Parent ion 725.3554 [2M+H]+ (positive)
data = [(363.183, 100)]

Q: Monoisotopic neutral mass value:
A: 362.1743
Q: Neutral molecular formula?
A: C21H22N4O2
Q: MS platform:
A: Bruker timsTOF Pro 2
Q: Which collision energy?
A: 40 eV
Q: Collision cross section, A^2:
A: 273.0
